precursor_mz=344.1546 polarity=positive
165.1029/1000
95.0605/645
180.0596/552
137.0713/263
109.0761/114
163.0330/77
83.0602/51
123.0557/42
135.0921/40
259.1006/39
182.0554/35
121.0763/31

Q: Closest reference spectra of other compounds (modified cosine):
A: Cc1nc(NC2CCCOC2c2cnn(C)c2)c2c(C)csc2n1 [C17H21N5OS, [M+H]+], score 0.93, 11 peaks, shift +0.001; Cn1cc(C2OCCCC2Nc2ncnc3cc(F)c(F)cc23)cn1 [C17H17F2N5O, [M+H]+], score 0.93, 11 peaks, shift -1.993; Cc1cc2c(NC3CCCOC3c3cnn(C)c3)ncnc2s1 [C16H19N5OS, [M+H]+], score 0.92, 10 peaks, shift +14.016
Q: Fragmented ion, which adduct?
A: [M+H]+
Q: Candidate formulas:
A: C17H21N5OS (+1.9 ppm), C11H23F2N5O3S (-4.8 ppm), C19H22ClN3O (+6.4 ppm); 48 CHNOPSFCl formulas within 10 ppm
Q: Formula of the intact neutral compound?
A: C17H21N5OS
Q: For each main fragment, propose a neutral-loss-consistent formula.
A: 180.0596 C8H10N3S+; 165.1029 C9H13N2O+; 137.0713 C7H9N2O+; 109.0761 C6H9N2+; 95.0605 C5H7N2+
Q: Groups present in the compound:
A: thiophene; pyrazole; pyrimidine
Q: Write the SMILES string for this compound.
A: c1(NC2CCCOC2c2cnn(C)c2)nc(CC)nc2sccc12
Q: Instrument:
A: Bruker timsTOF Pro 2
Q: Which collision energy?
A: 40 eV
Q: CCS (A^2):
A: 181.6
